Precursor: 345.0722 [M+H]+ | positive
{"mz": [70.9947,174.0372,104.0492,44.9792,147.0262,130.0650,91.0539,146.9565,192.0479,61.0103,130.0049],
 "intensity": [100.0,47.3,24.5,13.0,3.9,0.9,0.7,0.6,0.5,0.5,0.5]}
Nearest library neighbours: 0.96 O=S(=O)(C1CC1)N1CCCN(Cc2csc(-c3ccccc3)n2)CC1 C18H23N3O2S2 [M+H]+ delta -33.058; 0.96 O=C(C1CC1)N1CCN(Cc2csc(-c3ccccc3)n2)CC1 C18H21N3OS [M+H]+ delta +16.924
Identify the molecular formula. C17H16N2O2S2
Parent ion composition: C17H17N2O2S2+
Can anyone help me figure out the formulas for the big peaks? 174.0372 C10H8NS+
Structural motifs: sulfonamide; benzene ring; thiazole
Identify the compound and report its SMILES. Cc1ccc(S(=O)(=O)NCc2csc(-c3ccccc3)n2)cc1
Instrument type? Orbitrap ID-X
Collision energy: NCE 60
